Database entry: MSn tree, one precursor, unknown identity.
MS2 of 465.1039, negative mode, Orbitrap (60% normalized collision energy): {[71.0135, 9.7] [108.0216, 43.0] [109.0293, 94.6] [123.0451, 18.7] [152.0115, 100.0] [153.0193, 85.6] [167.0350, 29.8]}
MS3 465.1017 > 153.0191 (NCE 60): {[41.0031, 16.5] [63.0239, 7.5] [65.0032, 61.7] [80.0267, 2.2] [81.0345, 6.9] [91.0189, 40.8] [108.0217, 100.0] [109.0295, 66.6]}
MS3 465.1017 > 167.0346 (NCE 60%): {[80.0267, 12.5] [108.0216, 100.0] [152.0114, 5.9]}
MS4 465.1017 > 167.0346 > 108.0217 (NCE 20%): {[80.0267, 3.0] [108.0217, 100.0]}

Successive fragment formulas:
C21H21O12- -(C14H16O8)-> C7H5O4-
C21H21O12- -(C13H14O8)-> C8H7O4- -(C2H3O2)-> C6H4O2-
{"adduct": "[M-H]-", "formula": "C21H22O12", "smiles": "COc1cc(C(=O)O)ccc1OC1OC(COC(=O)c2ccc(O)c(O)c2)C(O)C(O)C1O"}
